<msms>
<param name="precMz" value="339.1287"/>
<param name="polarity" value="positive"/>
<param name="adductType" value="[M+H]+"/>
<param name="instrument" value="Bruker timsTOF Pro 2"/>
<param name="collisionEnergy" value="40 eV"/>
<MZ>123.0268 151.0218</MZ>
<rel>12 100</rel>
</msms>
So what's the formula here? C18H18N4OS
Annotation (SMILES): CCc1n[nH]c(-c2ccccc2NC(=O)c2ccccc2SC)n1
